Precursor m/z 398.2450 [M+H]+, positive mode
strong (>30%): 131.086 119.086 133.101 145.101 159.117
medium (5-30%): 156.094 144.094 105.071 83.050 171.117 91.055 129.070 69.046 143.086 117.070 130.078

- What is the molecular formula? C23H31N3O3
- Precursor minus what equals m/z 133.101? C13H19N3O3
- Best-matching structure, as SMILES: Cc1ccc(C2(C(=O)NC3CC(Cn4ccnc4)CC3O)CCOCC2)cc1C
- State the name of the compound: rac-4-(3,4-dimethylphenyl)-N-[(1R,2R)-2-hydroxy-4-[(1H-imidazol-1-yl)methyl]cyclopentyl]oxane-4-carboxamide
- Instrument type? Bruker timsTOF Pro 2
- Which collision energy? 60 eV
- CCS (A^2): 208.8
